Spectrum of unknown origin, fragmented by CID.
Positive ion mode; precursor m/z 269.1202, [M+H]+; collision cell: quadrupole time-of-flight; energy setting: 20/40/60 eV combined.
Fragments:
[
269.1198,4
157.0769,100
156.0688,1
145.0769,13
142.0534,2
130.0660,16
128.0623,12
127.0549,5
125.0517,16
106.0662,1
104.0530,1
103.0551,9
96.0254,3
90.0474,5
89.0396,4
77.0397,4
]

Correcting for [M+H]+, the parent compound comes out at 269.1202 - 1.0073 = 268.1129 Da.
Exam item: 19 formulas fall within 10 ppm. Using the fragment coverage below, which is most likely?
C15H13FN4 +1.9 ppm, 90%
C8H21N4O2PS +2.4 ppm, 83%
C12H14F2N4O -2.4 ppm, 90%
C10H16N6OS +8.6 ppm, 76%
Rather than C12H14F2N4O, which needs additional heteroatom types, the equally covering C15H13FN4 is selected (+1.9 ppm, RDBE 11).
Observed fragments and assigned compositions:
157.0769 C10H9N2+, loss of C5H5FN2
145.0769 C9H9N2+, loss of C6H5FN2
125.0517 C6H6FN2+, loss of C9H8N2
89.0396 C7H5+, loss of C8H9FN4
77.0397 C6H5+, loss of C9H9FN4; phenyl
Give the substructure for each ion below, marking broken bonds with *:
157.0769 *Cc1ccc(-n2cccn2)cc1
145.0769 *c1ccc(-n2cccn2)cc1
125.0517 *CNc1ccc(F)cn1
89.0396 *Cc1ccc(*)cc1
So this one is 5-fluoro-N-{[4-(1H-pyrazol-1-yl)phenyl]methyl}pyridin-2-amine, C15H13FN4, with SMILES Fc1ccc(NCc2ccc(-n3cccn3)cc2)nc1.
Isomers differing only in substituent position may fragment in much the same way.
